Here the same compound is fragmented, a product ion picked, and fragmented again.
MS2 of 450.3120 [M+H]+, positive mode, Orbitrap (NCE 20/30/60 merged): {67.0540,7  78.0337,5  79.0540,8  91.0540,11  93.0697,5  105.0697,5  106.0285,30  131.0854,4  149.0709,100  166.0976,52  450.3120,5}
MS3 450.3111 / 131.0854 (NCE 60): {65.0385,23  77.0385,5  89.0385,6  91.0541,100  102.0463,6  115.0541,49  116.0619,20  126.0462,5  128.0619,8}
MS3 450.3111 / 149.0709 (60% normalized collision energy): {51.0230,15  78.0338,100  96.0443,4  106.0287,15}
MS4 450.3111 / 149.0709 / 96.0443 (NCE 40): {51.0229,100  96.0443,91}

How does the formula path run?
C28H40N3O2+, minus C18H29N3O2 gives C10H11+
C28H40N3O2+, minus C20H31NO gives C8H9N2O+, minus C3H3N gives C5H6NO+
FORMULA	C28H39N3O2
SMILES	CCC=CCC=CCC=CCC=CCC=CCCCC(=O)NCCNC(=O)c1cccnc1
NAME	Nicodicosapent
